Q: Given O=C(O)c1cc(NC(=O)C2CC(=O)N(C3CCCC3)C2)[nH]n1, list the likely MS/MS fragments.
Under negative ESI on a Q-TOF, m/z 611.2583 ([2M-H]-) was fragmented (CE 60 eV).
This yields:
#mz;I(rel);ion
305.125;7;C14H17N4O4-
261.136;17;C13H17N4O2-
220.109;100;
219.114;7;
195.114;74;C10H15N2O2-
178.087;2;C10H12NO2-
98.024;14;C4H4NO2-
82.040;3;C3H4N3-
65.014;6;C3HN2-
